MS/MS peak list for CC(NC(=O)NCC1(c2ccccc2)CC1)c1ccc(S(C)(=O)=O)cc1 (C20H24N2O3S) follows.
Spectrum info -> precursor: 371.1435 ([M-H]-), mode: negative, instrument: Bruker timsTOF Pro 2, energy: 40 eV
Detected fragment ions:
120.046   122 / 139.992   121 / 155.017   999 / 159.055   57 / 183.011   69 / 224.035   20
